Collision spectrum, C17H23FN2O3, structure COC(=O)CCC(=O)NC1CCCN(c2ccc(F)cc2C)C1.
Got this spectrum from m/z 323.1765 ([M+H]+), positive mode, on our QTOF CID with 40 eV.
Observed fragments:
dominant | 192.119
intermediate | 84.081	115.040	136.056	138.072	164.087	177.095	198.113
Collision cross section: 173.5
